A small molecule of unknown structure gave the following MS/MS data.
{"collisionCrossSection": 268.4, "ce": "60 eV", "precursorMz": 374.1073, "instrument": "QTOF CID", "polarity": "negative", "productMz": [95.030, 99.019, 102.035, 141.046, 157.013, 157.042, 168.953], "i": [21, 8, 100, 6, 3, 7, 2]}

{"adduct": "[M+Cl]-", "neutral_mass": "339.1383", "precursor_ion": "C19H18ClFN3O2-", "fragments": "102.035 C7H4N-; 99.019 C3H3N2O2-; 95.030 C6H4F-", "formula": "C19H18FN3O2", "rdbe": "12", "groups": "amide; nitrile; benzene ring; aryl fluoride", "smiles": "CC(C)(NC(=O)CNC(=O)c1ccc(C#N)cc1)c1ccc(F)cc1"}
